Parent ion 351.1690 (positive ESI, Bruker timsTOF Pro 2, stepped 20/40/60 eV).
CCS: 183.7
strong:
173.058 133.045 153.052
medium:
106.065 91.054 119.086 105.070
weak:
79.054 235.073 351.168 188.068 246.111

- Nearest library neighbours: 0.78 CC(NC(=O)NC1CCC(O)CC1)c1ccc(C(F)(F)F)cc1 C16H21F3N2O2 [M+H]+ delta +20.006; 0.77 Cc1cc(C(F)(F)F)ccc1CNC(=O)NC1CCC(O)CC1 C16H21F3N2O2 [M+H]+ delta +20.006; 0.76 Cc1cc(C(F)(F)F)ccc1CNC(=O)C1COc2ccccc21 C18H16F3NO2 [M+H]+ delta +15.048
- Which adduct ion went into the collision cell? [M+H]+
- Candidate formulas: C16H23ClN6O (-1.3 ppm), C19H21F3N2O (+3.2 ppm), C21H22N2O3 (-3.8 ppm); 53 CHNOPSFCl formulas within 10 ppm
- Chemical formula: C19H21F3N2O
- Any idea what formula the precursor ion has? C19H22F3N2O+
- Assign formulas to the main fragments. 173.058 C9H8F3+; 133.045 C9H6F+; 119.086 C9H11+; 106.065 C7H8N+; 105.070 C8H9+; 91.054 C7H7+; 79.054 C6H7+
- Annotated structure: CC(NC(=O)C(C)C(N)c1ccccc1)c1cccc(C(F)(F)F)c1
